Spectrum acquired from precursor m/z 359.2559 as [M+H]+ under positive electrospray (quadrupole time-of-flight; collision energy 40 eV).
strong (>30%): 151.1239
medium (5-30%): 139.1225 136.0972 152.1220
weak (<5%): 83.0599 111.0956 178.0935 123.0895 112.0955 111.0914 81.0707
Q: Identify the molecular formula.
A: C19H30N6O
Q: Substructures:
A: lactam, secondary amine, pyrazole
Q: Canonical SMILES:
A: C(NCC1CC(=O)N(C)C1c1cnn(C)c1)c1c(CC)nn(C)c1CC
